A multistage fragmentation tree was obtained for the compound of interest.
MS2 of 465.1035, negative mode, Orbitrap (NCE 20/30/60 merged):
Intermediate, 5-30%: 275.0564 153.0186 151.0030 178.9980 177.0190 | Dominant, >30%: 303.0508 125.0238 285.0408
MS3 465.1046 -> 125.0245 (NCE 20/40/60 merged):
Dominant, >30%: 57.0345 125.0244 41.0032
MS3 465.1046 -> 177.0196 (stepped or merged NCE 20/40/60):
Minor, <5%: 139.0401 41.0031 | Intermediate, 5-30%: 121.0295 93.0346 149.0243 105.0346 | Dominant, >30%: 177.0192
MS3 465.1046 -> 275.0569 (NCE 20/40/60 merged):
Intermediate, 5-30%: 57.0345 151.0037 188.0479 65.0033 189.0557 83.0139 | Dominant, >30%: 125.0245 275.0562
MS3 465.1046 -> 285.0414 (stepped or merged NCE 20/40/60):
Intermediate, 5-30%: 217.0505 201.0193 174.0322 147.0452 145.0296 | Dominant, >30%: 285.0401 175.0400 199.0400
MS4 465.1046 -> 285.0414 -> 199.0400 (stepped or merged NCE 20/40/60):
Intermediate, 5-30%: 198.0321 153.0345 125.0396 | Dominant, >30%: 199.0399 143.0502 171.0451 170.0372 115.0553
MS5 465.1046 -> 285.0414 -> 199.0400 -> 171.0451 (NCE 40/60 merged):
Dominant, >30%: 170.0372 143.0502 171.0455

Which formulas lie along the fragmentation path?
C21H21O12- -(C15H16O9)-> C6H5O3-
C21H21O12- -(C12H16O8)-> C9H5O4-
C21H21O12- -(C7H10O6)-> C14H11O6-
C21H21O12- -(C6H12O6)-> C15H9O6- -(C3H2O3)-> C12H7O3- -(CO)-> C11H7O2-
Adduct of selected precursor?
[M-H]-
Anyone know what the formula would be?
C21H22O12
How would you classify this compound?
Phenylpropanoids and polyketides / Flavonoids
Name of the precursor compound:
Taxifolin 7-glucoside
What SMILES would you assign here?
O=C1c2c(O)cc(OC3OC(CO)C(O)C(O)C3O)cc2OC(c2ccc(O)c(O)c2)C1O
